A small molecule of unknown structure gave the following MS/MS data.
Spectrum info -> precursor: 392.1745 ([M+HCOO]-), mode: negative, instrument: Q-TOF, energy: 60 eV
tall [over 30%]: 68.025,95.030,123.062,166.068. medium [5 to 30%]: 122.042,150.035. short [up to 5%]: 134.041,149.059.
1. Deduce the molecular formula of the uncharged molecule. C17H22FN5O2
2. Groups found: amide, alcohol, tertiary amine, benzene ring, piperidine, aryl fluoride
3. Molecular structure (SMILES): O=C(CN1CCCC(O)(Cn2ccnn2)C1)NCc1ccc(F)cc1
